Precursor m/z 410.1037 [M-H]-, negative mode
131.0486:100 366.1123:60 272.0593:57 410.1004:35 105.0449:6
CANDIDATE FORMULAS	C20H18ClN5O3 (+2.8 ppm), C14H23ClFN5O4S (-8.2 ppm), C20H23ClFNO3S (+9.4 ppm); 191 CHNOPSFCl formulas within 10 ppm
FORMULA	C20H18ClN5O3
FRAGMENTS	366.1123 C19H17ClN5O-, 272.0593 C14H11ClN3O-, 131.0486 C9H7O-
GROUPS	carboxylic acid, aniline nitrogen, benzene ring, imidazole, pyrazole, aryl chloride
SMILES	O=C(O)c1n[nH]c2ccc(NCc3ccc(OCCn4ccnc4)c(Cl)c3)cc12
INSTRUMENT	Bruker timsTOF Pro 2
COLLISION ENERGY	stepped 20/40/60 eV
CCS	201.9
